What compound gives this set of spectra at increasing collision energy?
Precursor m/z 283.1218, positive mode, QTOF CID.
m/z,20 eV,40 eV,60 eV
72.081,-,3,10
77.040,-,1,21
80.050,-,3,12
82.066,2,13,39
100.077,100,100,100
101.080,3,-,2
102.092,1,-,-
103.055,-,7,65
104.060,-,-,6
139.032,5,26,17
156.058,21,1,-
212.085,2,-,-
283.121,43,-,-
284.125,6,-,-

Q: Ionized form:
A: [M+H]+
Q: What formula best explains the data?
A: C14H19ClN2O2
Q: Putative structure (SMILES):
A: CC1OCCNC1C(=O)NCCc1ccccc1Cl
